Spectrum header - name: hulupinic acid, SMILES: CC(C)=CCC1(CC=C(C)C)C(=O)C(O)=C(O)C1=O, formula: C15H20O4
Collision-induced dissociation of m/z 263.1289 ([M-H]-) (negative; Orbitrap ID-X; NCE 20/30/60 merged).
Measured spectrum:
263.1276,96% "C15H19O4-"
194.0575,100% "C10H10O4-"
193.0497,13% "C10H9O4-"
181.0498,6% "C9H9O4-"
151.0028,29% "C7H3O4-"
139.0029,8% "C6H3O4-"
137.9950,6% "C6H2O4-"
125.9951,54% "C5H2O4-"
124.9873,7% "C5HO4-"
123.0080,12% "C6H3O3-"
96.9925,6% "C4HO3-"
